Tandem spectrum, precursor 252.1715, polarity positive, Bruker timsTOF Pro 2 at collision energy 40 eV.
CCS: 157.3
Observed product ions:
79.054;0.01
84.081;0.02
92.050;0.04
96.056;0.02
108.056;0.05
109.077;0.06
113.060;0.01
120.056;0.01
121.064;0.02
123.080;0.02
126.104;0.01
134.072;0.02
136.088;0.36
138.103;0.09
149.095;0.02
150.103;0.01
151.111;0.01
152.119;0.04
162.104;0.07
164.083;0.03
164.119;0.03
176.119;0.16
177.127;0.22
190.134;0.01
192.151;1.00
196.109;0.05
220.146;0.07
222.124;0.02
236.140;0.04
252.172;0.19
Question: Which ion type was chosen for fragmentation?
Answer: [M+H]+
Question: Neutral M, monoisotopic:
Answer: 251.1634
Question: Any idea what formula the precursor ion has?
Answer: C13H22N3O2+
Question: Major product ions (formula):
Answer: 192.151 C11H18N3+; 176.119 C10H14N3+; 136.088 C7H10N3+
Question: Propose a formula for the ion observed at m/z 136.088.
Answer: C7H10N3+
Question: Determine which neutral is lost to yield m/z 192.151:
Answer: C2H4O2
Question: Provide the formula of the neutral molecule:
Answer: C13H21N3O2
Question: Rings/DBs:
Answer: 5
Question: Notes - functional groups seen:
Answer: ester; methoxy
Question: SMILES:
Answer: n1nc(C(C)(C)C)n2c1CCC(C(=O)OC)CC2
